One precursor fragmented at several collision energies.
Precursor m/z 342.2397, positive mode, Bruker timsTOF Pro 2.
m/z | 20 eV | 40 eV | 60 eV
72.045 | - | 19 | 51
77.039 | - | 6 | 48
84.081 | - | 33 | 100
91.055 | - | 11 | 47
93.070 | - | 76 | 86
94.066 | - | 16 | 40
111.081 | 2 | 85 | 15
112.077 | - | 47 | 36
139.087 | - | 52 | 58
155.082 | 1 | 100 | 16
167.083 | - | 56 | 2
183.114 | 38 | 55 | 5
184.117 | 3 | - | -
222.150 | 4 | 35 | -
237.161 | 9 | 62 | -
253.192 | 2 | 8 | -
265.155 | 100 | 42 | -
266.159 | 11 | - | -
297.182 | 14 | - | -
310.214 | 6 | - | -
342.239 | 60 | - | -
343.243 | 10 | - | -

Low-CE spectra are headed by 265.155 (C14H21N2O3+); high-CE spectra are headed by 84.081 (C5H10N+).
What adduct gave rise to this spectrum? [M+H]+. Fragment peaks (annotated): 297.182 C15H25N2O4+, 265.155 C14H21N2O3+, 237.161 C13H21N2O2+, 222.150 C13H20NO2+, 183.114 C9H15N2O2+, 167.083 C8H11N2O2+, 155.082 C7H11N2O2+, 139.087 C7H11N2O+. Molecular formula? C17H31N3O4. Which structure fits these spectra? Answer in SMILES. C(NC(=O)C1CCCN(C(=O)N(C)C)C1)C(CC(C)C)C(=O)OC.
